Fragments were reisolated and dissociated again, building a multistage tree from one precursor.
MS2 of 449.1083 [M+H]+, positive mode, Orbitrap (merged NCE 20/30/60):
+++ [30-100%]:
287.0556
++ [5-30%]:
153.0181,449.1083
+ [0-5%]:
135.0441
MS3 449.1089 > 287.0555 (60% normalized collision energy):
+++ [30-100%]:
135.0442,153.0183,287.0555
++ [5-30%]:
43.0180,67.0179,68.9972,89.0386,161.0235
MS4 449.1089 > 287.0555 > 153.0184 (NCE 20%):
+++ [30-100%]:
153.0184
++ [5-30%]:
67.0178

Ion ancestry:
C21H21O11+ -(C6H10O5)-> C15H11O6+
formula: C21H20O11
class: Flavonoid glycosides
np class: Shikimates and Phenylpropanoids > Flavonoids > Flavones
name: luteolin-4'-o-glucoside
smiles: O=c1cc(-c2ccc(OC3OC(CO)C(O)C(O)C3O)c(O)c2)oc2cc(O)cc(O)c12
